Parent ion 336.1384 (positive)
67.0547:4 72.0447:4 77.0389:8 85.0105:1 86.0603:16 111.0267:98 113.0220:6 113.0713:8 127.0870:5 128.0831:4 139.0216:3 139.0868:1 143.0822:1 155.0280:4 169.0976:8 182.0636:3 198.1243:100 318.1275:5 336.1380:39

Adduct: [M+H]+
Candidate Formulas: C11H24F3N3OS2 (-0.5 ppm), C16H21N3O3S (+2.3 ppm), C14H23FNO5P (+4.0 ppm), C13H23Cl2N5O (+9.4 ppm), C15H20F3NO4 (-9.9 ppm); 60 CHNOPSFCl formulas within 10 ppm
Formula: C16H21N3O3S
Fragments: 318.1275 C16H20N3O2S+; 198.1243 C9H16N3O2+; 169.0976 C8H13N2O2+; 127.0870 C6H11N2O+; 113.0713 C5H9N2O+; 111.0267 C6H7S+; 86.0603 C4H8NO+; 72.0447 C3H6NO+
Rdbe: 8
Smiles: CC(C)c1nnc(C2CN(C(=O)C(C)c3ccsc3)CCO2)o1
Instrument: Bruker timsTOF Pro 2
Collision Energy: 20/40/60 eV combined
Ccs: 171.6
